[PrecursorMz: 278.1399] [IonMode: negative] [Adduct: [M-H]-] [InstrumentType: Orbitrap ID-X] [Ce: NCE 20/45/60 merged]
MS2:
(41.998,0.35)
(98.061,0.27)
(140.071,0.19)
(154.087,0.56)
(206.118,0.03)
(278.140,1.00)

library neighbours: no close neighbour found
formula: C15H21NO4
diagnostic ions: 41.998 = cyanate
rdbe: 6
smiles: O=C(NC1CC=CCC1C(=O)O)C1CCC2CC1CO2
